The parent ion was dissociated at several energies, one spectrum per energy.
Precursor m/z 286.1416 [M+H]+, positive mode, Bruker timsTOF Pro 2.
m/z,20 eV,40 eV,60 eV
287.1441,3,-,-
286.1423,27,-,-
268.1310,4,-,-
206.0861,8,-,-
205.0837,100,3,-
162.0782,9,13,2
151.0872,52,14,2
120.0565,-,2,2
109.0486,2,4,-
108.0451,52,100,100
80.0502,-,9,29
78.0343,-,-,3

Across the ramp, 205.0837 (C8H9N6O+) is the base peak at the low end and 108.0451 (C6H6NO+) at the high end.
- Peak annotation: 205.0837 C8H9N6O+; 162.0782 C7H8N5+; 151.0872 C8H11N2O+; 108.0451 C6H6NO+; 80.0502 C5H6N+
- Give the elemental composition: C13H15N7O
- Identify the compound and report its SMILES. Cn1cccc1C(=O)NCCNc1ncc2[nH]ncc2n1
